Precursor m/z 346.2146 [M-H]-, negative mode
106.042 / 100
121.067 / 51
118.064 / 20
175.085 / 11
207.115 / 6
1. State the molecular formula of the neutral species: C19H29N3O3
2. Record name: N-[2-(2-methoxyphenyl)ethyl]-2-({[(1r,4r)-4-methylcyclohexyl]carbamoyl}amino)acetamide
3. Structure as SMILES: COc1ccccc1CCNC(=O)CNC(=O)NC1CCC(C)CC1
4. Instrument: Bruker timsTOF Pro 2
5. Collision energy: 40 eV
6. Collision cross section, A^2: 189.9
